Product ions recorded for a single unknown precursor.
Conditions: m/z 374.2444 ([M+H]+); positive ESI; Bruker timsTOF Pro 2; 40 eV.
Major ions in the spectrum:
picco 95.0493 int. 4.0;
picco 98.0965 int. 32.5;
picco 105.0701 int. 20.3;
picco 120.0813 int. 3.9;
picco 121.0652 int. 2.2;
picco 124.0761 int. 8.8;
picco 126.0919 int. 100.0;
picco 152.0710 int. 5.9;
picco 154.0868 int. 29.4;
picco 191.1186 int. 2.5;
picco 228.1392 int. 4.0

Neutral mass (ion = [M+H]+): 374.2444 - 1.0073 = 373.2371 Da.
With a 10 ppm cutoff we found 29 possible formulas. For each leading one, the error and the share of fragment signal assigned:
C21H31N3O3 +1.6 ppm, 100%
C15H32N7O2P +4.3 ppm, 98%
C14H28FN9O2 +5.7 ppm, 100%
Tied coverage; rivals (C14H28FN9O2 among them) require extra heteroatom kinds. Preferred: C21H31N3O3, +1.6 ppm, RDBE 8.
So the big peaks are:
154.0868 C8H12NO2+, loss of C13H20N2O
126.0919 C7H12NO+, loss of C14H20N2O2
124.0761 C7H10NO+, loss of C14H22N2O2
105.0701 C8H9+, loss of C13H23N3O3
98.0965 C6H12N+, loss of C15H20N2O3
Verdict: CC1CN(Cc2cccc(CNC(=O)CN3CCCCCC3=O)c2)CCO1 (formula C21H31N3O3).
